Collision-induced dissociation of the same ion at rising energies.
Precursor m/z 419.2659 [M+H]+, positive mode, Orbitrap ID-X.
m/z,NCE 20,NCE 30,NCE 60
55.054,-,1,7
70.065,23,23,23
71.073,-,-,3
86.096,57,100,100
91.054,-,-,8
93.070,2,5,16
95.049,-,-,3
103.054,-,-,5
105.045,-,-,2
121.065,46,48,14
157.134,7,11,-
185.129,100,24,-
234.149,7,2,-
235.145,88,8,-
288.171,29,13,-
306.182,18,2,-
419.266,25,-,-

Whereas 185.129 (C9H17N2O2+) is the most intense fragment under gentle conditions, 86.096 (C5H12N+) prevails under harsh ones.
{"fragments": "306.182 C16H24N3O3+, 288.171 C16H22N3O2+, 235.145 C13H19N2O2+, 185.129 C9H17N2O2+, 157.134 C8H17N2O+, 121.065 C8H9O+, 93.070 C7H9+, 86.096 C5H12N+", "formula": "C22H34N4O4", "class": "Organic acids and derivatives > Carboxylic acids and derivatives > Amino acids, peptides, and analogues", "smiles": "CC=CC=CC=CC(=O)N(C)C(C(=O)NC(C)C(=O)N1CCCC1C(N)=O)C(C)C"}
